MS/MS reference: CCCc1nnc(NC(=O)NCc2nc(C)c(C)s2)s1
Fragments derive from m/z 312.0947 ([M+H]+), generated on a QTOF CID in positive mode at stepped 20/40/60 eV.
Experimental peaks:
Large	126.038 [C6H8NS+],169.043,170.039 [C6H8N3OS+]
Medium	69.008 [C2HN2O+],86.018,121.065,127.036,143.064,144.060 [C5H10N3S+],151.076
Small	70.066,70.995,75.003,100.982,128.031,146.053
Ion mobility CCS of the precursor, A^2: 174.0
